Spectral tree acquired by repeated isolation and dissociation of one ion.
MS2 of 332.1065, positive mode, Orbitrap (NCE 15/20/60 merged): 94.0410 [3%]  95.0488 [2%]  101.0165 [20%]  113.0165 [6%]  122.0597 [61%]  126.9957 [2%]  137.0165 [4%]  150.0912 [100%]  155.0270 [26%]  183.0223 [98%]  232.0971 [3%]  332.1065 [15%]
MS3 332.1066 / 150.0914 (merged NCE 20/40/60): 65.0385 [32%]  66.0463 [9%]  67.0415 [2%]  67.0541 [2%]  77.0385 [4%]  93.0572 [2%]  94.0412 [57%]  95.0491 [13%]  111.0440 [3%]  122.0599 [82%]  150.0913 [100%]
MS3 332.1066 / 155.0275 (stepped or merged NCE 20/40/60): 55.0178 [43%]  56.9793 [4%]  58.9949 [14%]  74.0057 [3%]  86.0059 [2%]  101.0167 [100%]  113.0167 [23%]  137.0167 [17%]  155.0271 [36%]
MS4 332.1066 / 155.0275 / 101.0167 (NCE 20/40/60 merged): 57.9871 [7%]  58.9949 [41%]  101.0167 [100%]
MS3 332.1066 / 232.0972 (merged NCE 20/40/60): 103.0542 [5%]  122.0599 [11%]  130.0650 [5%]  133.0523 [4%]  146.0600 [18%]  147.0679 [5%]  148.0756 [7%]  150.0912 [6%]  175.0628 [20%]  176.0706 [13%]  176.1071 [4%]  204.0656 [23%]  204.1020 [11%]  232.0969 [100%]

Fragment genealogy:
C16H18N3O3S+, minus C7H6N2O2S gives C9H12NO+
C16H18N3O3S+, minus C10H11NO2 gives C6H7N2OS+, minus C3H2O gives C3H5N2S+
C16H18N3O3S+, minus C3H4N2S gives C13H14NO3+
ADDUCT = [M+H]+
FORMULA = C16H17N3O3S
SMILES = CCOc1ccc(N2CC(C(=O)Nc3nccs3)CC2=O)cc1
